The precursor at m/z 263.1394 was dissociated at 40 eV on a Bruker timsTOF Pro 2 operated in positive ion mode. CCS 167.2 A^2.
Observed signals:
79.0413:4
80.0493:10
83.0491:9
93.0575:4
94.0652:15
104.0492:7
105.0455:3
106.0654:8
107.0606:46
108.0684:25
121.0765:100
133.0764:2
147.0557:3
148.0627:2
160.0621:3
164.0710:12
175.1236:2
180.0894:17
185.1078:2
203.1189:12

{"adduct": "[M+H]+", "formula": "C14H18N2O3", "groups": "ester; amide; methoxy; pyridine", "smiles": "COC(=O)CC(NC(=O)C1CC1C)c1ccncc1", "name": "methyl 3-[(2-methylcyclopropyl)formamido]-3-(pyridin-4-yl)propanoate"}
